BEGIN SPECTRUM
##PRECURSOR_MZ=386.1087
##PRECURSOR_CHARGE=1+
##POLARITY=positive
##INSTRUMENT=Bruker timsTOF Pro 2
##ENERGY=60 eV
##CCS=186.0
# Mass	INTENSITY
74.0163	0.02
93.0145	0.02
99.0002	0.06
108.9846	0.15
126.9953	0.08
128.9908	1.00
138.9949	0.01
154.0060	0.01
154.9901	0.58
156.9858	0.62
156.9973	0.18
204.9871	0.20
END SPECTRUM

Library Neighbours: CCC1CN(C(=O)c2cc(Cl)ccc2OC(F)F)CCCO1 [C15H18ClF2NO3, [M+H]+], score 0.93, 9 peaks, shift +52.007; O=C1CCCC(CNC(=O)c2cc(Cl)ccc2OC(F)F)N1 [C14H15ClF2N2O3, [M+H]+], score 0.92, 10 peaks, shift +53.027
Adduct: [M+H]+
Neutral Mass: 385.1005
Formula: C17H18ClF2N3O3
Precursor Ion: C17H19ClF2N3O3+
Fragments: 204.9871 C8H4ClF2O2+
Rdbe: 9
Smiles: CC(C)C(NC(=O)c1cc(Cl)ccc1OC(F)F)c1nc(C2CC2)no1
